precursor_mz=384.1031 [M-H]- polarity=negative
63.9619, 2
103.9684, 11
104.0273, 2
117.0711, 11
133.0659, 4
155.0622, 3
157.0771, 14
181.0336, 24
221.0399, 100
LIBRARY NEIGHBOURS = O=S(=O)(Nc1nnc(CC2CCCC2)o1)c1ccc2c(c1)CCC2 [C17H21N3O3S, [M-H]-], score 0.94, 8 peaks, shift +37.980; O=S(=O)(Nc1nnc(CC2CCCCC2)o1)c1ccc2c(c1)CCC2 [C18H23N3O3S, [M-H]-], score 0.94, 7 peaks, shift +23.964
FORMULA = C19H19N3O4S
FRAGMENTS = 181.0336 C9H9O2S-, 117.0711 C9H9-
SMILES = CCOc1ccc(-c2nnc(NS(=O)(=O)c3ccc4c(c3)CCC4)o2)cc1
INSTRUMENT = Bruker timsTOF Pro 2
COLLISION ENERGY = 60 eV
CCS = 201.1
